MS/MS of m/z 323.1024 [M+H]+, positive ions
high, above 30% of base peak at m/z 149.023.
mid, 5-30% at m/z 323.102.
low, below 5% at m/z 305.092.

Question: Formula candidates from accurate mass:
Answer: C18H14N2O4 (-0.7 ppm), C13H15ClN6O2 (+1.9 ppm), C13H17F3N2O2S (-3.6 ppm), C8H16Cl2N10 (+4.6 ppm), C9H13F3N8S (+4.7 ppm); 34 CHNOPSFCl formulas within 5 ppm
Question: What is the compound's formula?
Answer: C18H14N2O4
Question: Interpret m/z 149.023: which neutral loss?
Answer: C10H10N2O
Question: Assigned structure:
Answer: O=C(NCc1cc(-c2ccccc2)on1)c1ccc2c(c1)OCO2
Question: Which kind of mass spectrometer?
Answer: Orbitrap ID-X
Question: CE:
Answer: 15% (normalized)
